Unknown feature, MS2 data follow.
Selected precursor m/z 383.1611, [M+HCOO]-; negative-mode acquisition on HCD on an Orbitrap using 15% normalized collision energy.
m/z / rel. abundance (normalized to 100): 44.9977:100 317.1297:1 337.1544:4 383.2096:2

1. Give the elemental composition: C20H22N2O3
2. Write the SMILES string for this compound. Cc1ccc(Oc2ccccc2CNC(=O)C2CCNC(=O)C2)cc1
